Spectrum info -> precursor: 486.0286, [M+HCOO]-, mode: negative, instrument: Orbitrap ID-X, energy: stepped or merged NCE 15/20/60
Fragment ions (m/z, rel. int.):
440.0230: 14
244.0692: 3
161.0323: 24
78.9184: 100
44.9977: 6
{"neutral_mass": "441.0300", "precursor_ion": "C19H16BrF3N3O4-", "fragments": "440.0230 C18H14BrF3N3O2-; 78.9184 Br-", "neutral_losses": "CH2O2 (formic acid from the adduct) to 440.0230", "diagnostic_ions": "78.9184 = bromide", "formula": "C18H15BrF3N3O2", "rdbe": "11", "groups": "amide, lactam, benzene ring, pyridine, piperazine, trifluoromethyl, aryl bromide", "smiles": "c1cc(N2CCN(C(=O)Cc3ccccc3Br)CC2=O)cc(C(F)(F)F)n1"}
